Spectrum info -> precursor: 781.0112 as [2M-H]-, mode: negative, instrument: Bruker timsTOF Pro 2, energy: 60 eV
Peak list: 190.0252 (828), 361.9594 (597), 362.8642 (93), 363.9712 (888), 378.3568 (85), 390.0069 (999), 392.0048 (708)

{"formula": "C15H10Cl2F3N3O2", "smiles": "O=C(NC1CCOc2c1ccc(Cl)c2Cl)c1cnc(C(F)(F)F)nc1", "name": "N-(7,8-dichloro-3,4-dihydro-2H-1-benzopyran-4-yl)-2-(trifluoromethyl)pyrimidine-5-carboxamide"}
